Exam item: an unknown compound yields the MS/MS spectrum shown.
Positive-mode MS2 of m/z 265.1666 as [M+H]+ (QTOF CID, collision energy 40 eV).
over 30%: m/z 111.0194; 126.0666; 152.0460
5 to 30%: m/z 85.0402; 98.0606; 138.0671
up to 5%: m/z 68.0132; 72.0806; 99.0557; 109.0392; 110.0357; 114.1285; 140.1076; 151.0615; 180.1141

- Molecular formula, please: C13H20N4O2
- Structural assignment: CCCN(CC1CC1)C(=O)Nc1cc(OC)ncn1
